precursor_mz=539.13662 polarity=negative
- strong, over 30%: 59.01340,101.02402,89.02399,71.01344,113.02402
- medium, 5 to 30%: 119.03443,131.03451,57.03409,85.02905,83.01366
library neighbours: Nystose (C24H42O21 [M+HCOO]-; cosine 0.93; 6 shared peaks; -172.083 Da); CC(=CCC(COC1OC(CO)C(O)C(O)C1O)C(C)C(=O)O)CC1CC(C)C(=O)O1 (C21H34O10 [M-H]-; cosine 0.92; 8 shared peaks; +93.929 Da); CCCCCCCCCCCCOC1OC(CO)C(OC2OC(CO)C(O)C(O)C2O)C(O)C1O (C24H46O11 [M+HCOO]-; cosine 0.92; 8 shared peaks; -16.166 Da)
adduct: [M+Cl]-
candidate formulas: C23H26ClFN6O4 (-3.2 ppm), C18H32O16 (-3.6 ppm), C17H31Cl2F5N4O3 (-4.2 ppm); 210 CHNOPSFCl formulas within 5 ppm
formula: C18H32O16
rdbe: 3
smiles: OCC1OC(OC2C(O)C(CO)OC2(CO)OC2OC(CO)C(O)C(O)C2O)C(O)C(O)C1O
name: Melezitose
instrument: Orbitrap ID-X
collision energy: NCE 60%
